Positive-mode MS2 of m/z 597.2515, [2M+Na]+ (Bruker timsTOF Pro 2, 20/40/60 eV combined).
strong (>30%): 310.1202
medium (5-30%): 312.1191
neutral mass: 287.1304
formula: C12H21N3O3S
